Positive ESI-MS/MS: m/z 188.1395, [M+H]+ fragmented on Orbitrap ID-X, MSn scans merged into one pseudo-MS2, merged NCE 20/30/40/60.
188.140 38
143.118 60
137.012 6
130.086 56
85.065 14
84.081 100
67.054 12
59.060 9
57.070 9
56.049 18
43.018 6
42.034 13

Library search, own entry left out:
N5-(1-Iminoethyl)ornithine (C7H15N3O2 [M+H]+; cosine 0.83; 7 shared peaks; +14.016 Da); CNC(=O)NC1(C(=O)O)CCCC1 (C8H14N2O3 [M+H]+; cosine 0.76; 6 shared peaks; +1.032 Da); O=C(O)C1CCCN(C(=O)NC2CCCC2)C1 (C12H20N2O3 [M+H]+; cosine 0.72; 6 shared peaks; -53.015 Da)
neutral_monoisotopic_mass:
187.1321
Possible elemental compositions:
C8H17N3O2 (+0.8 ppm)
So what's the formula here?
C8H17N3O2
Assign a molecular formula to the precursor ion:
C8H18N3O2+
Can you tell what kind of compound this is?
Carboxylic acids and derivatives / Amino acids, peptides, and analogues
Compound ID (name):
(2S)-2-amino-6-(ethanimidoylamino)hexanoic acid
Molecular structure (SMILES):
CC(N)=NCCCCC(N)C(=O)O
